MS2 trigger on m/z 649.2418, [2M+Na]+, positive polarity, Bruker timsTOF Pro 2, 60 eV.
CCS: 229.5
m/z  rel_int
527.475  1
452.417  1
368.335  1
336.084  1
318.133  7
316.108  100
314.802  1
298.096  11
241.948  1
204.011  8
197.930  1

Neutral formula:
C14H20FN3O2S
